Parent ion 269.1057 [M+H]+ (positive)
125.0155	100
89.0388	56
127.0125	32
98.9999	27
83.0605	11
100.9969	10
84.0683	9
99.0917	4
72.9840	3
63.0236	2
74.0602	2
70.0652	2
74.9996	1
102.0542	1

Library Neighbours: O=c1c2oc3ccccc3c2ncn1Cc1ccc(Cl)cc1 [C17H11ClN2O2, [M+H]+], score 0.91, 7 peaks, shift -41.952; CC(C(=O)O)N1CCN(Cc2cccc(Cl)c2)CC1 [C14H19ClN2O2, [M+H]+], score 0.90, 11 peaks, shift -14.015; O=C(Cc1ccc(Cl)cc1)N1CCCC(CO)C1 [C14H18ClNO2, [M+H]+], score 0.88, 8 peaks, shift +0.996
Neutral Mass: 268.0979
Formula: C13H17ClN2O2
Rdbe: 6
Smiles: O=C(O)CN1CCN(Cc2cccc(Cl)c2)CC1
Instrument: Bruker timsTOF Pro 2
Collision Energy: 60 eV
Ccs: 160.9
